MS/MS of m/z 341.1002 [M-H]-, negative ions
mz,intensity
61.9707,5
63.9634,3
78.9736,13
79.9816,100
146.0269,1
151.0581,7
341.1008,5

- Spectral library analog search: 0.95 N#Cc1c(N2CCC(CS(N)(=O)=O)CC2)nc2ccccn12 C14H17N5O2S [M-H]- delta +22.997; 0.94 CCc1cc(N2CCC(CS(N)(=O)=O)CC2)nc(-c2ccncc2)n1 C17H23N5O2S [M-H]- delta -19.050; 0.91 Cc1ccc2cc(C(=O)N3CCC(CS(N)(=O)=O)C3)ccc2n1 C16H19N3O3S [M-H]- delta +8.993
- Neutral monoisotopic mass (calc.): 342.1072
- Possible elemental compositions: C15H22N2O3S2 (+0.9 ppm), C12H23FN2O4S2 (-2.5 ppm), C17H23ClO3S (+5.4 ppm); 85 CHNOPSFCl formulas within 10 ppm
- Composition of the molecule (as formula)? C15H22N2O3S2
- Fragment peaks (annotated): 151.0581 C9H11S-, 79.9816 H2NO2S-, 78.9736 HNO2S-, 61.9707 NOS-
- Inferred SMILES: CC1CCc2c(C(=O)N3CCC(S(N)(=O)=O)CC3)csc2C1
- Instrument: Bruker timsTOF Pro 2
- Collision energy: 40 eV
- CCS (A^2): 187.6
